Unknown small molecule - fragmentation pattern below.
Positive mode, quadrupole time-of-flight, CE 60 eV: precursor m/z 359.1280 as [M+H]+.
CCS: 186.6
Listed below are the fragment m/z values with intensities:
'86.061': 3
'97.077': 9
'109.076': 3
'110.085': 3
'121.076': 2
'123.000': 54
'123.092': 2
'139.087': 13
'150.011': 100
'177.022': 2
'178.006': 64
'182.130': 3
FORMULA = C18H19ClN4O2
SMILES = Cc1n[nH]c(C)c1C1COCCN1C(=O)c1[nH]c2ccccc2c1Cl
